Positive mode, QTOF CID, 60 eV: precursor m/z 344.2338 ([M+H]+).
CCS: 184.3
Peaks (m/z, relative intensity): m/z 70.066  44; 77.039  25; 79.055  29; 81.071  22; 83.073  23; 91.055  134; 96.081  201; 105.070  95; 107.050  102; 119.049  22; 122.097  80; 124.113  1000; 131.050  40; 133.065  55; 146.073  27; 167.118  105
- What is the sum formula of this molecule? C20H29N3O2
- SMILES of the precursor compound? O=C(NCc1ccccc1OC1CCC1)NC1CCN2CCCC2C1
